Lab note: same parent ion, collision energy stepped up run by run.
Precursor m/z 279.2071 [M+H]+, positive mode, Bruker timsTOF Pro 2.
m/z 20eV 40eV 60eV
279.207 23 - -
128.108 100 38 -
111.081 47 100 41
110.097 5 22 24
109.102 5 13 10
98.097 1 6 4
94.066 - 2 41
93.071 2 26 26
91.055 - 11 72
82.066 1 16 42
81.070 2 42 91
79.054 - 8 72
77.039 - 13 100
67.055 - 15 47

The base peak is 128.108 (C7H14NO+) when the collision energy is low and 77.039 (C6H5+) when it is high.
1. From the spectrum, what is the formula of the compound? C16H26N2O2
2. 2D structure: O=C(NC1CCC2(CC1)CC2)NC1CC12CCOCC2
